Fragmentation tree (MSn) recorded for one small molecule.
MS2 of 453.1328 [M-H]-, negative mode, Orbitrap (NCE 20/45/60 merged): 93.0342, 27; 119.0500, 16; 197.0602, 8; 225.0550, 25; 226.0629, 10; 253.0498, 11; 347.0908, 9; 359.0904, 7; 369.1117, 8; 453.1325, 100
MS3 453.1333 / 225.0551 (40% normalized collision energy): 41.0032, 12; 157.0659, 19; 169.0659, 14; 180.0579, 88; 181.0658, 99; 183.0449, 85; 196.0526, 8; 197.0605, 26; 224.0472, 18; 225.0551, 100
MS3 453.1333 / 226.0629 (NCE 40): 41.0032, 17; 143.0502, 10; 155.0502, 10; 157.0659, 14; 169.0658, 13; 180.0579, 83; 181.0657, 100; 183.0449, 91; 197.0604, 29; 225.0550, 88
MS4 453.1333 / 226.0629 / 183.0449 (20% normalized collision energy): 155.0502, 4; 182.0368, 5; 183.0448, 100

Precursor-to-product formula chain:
C28H21O6-, minus C14H12O3 gives C14H9O3-
C28H21O6-, minus C14H11O3 gives C14H10O3-, minus C2H3O gives C12H7O2-
Question: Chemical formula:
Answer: C28H22O6
Question: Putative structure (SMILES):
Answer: Oc1ccc(C=Cc2cc(O)cc3c2C(c2cc(O)cc(O)c2)C(c2ccc(O)cc2)O3)cc1
Question: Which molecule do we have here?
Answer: Epsilon-viniferin
